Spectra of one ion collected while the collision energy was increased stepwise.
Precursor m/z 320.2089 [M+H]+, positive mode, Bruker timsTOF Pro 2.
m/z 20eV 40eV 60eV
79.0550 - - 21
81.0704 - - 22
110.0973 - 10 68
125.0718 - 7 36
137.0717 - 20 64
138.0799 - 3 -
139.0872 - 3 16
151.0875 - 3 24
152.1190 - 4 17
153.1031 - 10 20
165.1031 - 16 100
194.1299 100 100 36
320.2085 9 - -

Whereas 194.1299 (C10H16N3O+) is the most intense fragment under gentle conditions, 165.1031 (C9H13N2O+) prevails under harsh ones.
- Which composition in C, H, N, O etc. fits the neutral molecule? C16H25N5O2
- Structure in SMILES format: Cc1nnc(C2CCCN(Cc3nc(CC(C)C)no3)C2C)o1
